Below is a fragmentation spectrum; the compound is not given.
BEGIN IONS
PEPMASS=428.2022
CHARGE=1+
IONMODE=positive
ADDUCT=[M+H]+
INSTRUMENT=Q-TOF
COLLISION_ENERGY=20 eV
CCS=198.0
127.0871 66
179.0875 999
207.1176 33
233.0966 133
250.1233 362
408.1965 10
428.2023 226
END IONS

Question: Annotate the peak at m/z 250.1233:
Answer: C14H17FNO2+
Question: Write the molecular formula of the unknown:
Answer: C20H30FN3O4S
Question: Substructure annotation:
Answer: sulfonamide; urea; benzene ring; piperidine; aryl fluoride
Question: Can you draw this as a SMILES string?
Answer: CCN(C1CCN(C(=O)NC2CC(C)(C)Oc3cc(F)ccc32)CC1)S(C)(=O)=O
